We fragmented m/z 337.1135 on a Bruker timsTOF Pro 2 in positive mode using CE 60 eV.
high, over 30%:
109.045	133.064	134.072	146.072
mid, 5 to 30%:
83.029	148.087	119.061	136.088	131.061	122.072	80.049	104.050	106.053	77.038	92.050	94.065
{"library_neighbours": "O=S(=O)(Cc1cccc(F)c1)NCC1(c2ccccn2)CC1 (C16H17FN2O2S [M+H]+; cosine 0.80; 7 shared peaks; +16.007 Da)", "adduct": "[M+H]+", "formula": "C15H17FN4O2S", "precursor_ion": "C15H18FN4O2S+", "diagnostic_ions": "109.045 = fluorobenzyl, 77.038 = phenyl", "rdbe": "9", "smiles": "Cc1cccc(F)c1S(=O)(=O)N1CCCC1c1ccc(N)nn1"}
